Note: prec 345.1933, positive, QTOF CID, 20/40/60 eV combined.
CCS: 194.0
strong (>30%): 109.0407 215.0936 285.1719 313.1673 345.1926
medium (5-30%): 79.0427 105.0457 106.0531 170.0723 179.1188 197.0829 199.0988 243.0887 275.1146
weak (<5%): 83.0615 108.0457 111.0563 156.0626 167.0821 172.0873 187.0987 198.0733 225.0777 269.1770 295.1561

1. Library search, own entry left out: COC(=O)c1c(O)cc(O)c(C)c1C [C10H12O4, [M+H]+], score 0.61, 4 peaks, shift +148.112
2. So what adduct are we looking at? [M+H]+
3. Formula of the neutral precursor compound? C18H24N4O3
4. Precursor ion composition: C18H25N4O3+
5. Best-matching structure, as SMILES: CCC(CC)n1ncc(C(=O)NC(C(=O)OC)c2cccnc2)c1C
6. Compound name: methyl 2-{[5-methyl-1-(pentan-3-yl)-1H-pyrazol-4-yl]formamido}-2-(pyridin-3-yl)acetate
